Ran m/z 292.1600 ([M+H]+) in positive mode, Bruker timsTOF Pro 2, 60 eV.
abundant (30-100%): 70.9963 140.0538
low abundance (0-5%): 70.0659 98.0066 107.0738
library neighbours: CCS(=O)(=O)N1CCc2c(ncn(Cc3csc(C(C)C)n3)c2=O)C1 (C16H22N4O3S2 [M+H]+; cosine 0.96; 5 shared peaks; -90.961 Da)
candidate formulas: C11H22FN5OS (-0.6 ppm), C8H20F3N5O3 (+3.1 ppm), C14H21N5S (+3.3 ppm), C13H23ClFN3O (+4.7 ppm), C13H25NO4S (+7.9 ppm); 16 CHNOPSFCl formulas within 10 ppm
formula: C14H21N5S
rdbe: 7
smiles: CC(C)c1nc(CN(C)Cc2nnc3n2CCC3)cs1
